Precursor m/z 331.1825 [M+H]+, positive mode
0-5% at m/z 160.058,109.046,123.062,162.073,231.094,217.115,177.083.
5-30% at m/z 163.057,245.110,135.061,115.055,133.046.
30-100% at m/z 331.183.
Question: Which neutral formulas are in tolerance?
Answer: C19H23FN2O2 (+2.6 ppm), C11H27FN4O4S (+4.6 ppm), C14H21F3N6 (-8.3 ppm), C9H27N6O5P (-8.6 ppm), C13H28ClFN2O4 (+9.3 ppm); 39 CHNOPSFCl formulas within 10 ppm
Question: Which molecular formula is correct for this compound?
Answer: C19H23FN2O2
Question: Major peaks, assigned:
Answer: 245.110 C14H14FN2O+; 135.061 C9H8F+; 133.046 C9H6F+; 123.062 C8H8F+; 109.046 C7H6F+
Question: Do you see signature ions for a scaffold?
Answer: 109.046 = fluorobenzyl
Question: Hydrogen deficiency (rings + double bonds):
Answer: 9
Question: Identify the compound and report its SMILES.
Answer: Cc1cc(C=Cc2nnc(C3CCOC3C(C)(C)C)o2)ccc1F
Question: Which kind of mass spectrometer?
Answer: Bruker timsTOF Pro 2
Question: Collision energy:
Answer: 20/40/60 eV combined
Question: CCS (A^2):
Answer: 189.7
